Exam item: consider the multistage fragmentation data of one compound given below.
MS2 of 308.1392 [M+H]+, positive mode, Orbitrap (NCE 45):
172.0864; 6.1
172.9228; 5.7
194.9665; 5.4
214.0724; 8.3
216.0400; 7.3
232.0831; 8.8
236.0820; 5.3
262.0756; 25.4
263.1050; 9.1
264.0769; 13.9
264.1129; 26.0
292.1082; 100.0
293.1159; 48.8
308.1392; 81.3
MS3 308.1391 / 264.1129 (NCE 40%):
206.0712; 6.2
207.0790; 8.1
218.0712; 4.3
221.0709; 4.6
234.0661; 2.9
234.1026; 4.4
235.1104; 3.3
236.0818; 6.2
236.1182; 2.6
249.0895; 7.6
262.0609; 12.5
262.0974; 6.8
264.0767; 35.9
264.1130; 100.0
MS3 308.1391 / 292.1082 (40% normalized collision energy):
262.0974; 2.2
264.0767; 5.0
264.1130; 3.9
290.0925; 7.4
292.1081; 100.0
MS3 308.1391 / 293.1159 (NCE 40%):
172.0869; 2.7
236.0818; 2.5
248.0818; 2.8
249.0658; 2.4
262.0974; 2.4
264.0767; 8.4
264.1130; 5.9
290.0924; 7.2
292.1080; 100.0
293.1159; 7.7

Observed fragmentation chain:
C18H18N3O2+, minus C2H4O gives C16H14N3O+
C18H18N3O2+, minus CH4 gives C17H14N3O2+
C18H18N3O2+, minus CH3 gives C17H15N3O2+
FORMULA: C18H17N3O2
SMILES: COc1ccc(C2=Nc3ccccc3N3CCN=C23)cc1OC
